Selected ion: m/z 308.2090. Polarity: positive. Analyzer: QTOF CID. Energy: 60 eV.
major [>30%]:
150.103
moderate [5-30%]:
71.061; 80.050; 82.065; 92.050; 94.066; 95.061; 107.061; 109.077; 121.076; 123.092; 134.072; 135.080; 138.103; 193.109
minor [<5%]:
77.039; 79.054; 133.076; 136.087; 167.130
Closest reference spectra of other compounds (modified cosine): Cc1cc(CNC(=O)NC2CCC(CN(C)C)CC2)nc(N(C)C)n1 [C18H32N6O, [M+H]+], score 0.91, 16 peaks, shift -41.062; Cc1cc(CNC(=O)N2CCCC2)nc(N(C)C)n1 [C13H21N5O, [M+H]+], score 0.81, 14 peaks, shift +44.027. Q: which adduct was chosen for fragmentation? [M+H]+. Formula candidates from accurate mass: C13H30N3O3P (-2.5 ppm), C15H25N5O2 (+2.9 ppm), C12H29N5O2S (-8.0 ppm), C10H23F2N9 (-8.9 ppm); 9 CHNOPSFCl formulas within 10 ppm. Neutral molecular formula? C15H25N5O2. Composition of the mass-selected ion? C15H26N5O2+. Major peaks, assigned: 150.103 C8H12N3+, 109.077 C6H9N2+, 107.061 C6H7N2+. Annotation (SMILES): Cc1cc(CNC(=O)NCCC2(O)CCC2)nc(N(C)C)n1.
